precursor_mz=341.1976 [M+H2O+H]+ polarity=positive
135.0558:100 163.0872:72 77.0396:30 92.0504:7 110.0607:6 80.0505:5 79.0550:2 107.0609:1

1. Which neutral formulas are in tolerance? C19H22N4O (+1.2 ppm), C19H30S2 (+2.7 ppm), C15H30O5S (-5.1 ppm), C15H28ClFN2O2 (-8.0 ppm); 25 CHNOPSFCl formulas within 10 ppm
2. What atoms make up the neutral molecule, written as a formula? C19H22N4O
3. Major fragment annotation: 163.0872 C9H11N2O+, 135.0558 C7H7N2O+, 77.0396 C6H5+
4. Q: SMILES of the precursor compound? n1(Cc2cccc(-c3noc(C4CCCC(C)C4)n3)c2)ccnc1
5. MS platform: Bruker timsTOF Pro 2
6. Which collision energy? 60 eV
7. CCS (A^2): 187.3
